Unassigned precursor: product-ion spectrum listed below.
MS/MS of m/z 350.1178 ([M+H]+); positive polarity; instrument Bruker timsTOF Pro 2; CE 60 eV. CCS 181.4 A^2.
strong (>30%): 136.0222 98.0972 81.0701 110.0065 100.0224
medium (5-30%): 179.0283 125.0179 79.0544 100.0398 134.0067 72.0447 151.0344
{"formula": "C16H19N3O4S", "groups": "carboxylic acid, amide, thiophene", "smiles": "O=C(CCc1nc(-c2cccs2)no1)NC1(C(=O)O)CCCCC1", "name": "1-{3-[3-(thiophen-2-yl)-1,2,4-oxadiazol-5-yl]propanamido}cyclohexane-1-carboxylic acid"}
